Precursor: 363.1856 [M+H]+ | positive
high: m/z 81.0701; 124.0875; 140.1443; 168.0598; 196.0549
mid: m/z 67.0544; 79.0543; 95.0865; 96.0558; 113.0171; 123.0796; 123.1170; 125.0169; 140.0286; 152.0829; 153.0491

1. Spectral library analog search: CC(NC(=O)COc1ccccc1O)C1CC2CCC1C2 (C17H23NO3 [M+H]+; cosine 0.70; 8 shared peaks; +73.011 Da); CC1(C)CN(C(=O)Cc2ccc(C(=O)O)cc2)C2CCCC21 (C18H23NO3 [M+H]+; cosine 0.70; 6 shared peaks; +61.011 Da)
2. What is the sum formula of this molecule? C18H26N4O2S
3. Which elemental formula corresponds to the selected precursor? C18H27N4O2S+
4. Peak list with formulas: 196.0549 C8H10N3OS+; 168.0598 C7H10N3S+; 140.1443 C9H18N+; 140.0286 C5H6N3S+; 81.0701 C6H9+
5. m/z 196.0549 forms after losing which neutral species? C10H17NO
6. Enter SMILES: O=C1NCCCN1c1nc(CC(=O)N2CCCC3CCCCC32)cs1
7. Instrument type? Bruker timsTOF Pro 2
8. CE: 60 eV
9. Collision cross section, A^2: 191.1
